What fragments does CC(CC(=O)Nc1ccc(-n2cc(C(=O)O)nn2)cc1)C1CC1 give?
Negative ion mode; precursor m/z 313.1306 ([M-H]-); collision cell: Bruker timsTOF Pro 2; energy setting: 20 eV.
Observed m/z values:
{131.0618, 2 | 157.0418, 4 "C9H5N2O-" | 201.1165, 31 "C11H13N4-" | 217.1357, 7 | 240.1264, 6 | 241.1354, 90 | 242.1332, 28 | 269.1415, 100 "C15H17N4O-"}
